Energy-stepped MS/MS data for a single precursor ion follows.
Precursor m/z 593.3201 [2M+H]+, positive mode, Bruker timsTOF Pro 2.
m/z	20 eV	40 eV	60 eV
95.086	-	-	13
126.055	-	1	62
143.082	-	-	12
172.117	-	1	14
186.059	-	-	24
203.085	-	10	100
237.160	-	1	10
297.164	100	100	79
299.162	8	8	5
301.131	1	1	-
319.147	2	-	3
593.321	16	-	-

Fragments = 203.085 C8H15N2O2S+; 186.059 C8H12NO2S+; 172.117 C9H18NS+; 143.082 C6H11N2O2+; 126.055 C6H8NO2+; 95.086 C7H11+
Formula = C15H24N2O2S
Smiles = O=C1CC(C(=O)N2CCSC3(CCCCC3)C2)CCN1
